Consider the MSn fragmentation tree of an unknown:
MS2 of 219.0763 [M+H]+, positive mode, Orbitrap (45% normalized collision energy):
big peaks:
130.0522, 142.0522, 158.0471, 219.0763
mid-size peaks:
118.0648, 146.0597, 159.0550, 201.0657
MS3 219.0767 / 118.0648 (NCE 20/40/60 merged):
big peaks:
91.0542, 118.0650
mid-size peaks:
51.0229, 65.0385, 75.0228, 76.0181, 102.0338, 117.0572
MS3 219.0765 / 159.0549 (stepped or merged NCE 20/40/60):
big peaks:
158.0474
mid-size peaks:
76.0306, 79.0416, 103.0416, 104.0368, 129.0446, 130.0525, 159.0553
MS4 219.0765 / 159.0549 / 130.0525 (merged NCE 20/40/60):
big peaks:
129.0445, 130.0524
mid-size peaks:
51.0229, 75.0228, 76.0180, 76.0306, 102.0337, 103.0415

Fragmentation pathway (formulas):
C11H11N2O3+, minus C2H4O2 gives C9H7N2O+, minus CHO gives C8H6N2+
Q: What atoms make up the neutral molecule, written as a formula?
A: C11H10N2O3
Q: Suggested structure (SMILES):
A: COc1ccc(-n2ccc(C(=O)O)n2)cc1
